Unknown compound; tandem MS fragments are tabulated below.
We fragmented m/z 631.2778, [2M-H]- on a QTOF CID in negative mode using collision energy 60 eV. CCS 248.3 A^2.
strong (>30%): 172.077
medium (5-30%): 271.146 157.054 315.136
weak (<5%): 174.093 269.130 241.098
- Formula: C17H20N2O4
- Structure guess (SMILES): COc1ccc2cc(C(=O)NC(C(=O)O)C(C)C)c(C)nc2c1
